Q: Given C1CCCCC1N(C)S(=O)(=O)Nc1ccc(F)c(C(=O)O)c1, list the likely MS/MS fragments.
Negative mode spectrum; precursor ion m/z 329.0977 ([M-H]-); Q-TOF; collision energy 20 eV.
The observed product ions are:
INTENSE [above 30% of base peak]: 152.015 [C7H3FNO2-], 171.987 [C6H3FNO2S-], 215.977 [C7H3FNO4S-] | MODERATE [5-30%]: 285.107 [C13H18FN2O2S-], 329.097 [C14H18FN2O4S-] | FAINT [below 5%]: 108.025 [C6H3FN-], 176.075 [C7H14NO2S-]
CCS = 173.6
